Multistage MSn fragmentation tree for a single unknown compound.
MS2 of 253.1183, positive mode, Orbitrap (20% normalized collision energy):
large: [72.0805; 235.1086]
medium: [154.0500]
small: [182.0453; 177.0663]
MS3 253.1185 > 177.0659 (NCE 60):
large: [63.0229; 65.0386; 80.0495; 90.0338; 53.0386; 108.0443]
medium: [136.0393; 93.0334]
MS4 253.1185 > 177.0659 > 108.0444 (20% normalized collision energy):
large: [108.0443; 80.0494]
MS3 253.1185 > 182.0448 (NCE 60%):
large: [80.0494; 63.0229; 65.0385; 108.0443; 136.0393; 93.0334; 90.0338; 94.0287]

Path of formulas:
C12H17N2O4+ -(C3H8O2)-> C9H9N2O2+ -(C3H3NO)-> C6H6NO+
Q: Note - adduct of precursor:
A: [M+H]+
Q: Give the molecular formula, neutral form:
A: C12H16N2O4
Q: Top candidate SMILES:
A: CN(CC(C)O)C(=O)c1ccc(C(=O)O)c(C)n1
